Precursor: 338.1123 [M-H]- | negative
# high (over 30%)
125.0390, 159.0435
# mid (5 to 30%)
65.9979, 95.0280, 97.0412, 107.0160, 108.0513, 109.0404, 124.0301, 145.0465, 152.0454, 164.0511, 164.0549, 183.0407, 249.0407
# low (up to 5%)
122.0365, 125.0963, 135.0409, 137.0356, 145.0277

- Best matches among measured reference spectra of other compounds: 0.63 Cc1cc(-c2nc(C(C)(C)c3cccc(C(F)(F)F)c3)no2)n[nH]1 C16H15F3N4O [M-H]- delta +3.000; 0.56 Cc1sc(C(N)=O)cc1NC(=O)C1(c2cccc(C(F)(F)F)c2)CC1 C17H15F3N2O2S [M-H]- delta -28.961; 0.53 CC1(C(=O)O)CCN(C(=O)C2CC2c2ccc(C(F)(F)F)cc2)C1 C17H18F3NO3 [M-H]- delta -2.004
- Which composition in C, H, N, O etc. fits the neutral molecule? C16H16F3N3O2
- Anyone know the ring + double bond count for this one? 9
- Connectivity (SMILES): Cn1nc(C(=O)N2CC(Cc3cccc(C(F)(F)F)c3)C2)cc1O
- Which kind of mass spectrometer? Bruker timsTOF Pro 2
- CE: 60 eV
- Collision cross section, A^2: 188.3
